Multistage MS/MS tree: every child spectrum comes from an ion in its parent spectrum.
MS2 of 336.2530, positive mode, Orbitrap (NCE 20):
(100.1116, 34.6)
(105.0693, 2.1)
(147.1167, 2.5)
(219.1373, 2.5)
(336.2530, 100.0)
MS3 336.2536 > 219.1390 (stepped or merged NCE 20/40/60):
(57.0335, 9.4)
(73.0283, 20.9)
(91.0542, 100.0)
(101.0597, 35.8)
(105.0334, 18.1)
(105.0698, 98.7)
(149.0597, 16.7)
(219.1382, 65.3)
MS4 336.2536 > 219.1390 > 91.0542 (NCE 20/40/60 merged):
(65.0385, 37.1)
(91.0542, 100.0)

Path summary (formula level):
C20H34NO3+ -(C6H15NO)-> C14H19O2+ -(C7H12O2)-> C7H7+
ADDUCT	[M+H]+
FORMULA	C20H33NO3
CLASS	Phenylpropanes
NAME	Oxeladin
SMILES	CCN(CC)CCOCCOC(=O)C(CC)(CC)c1ccccc1
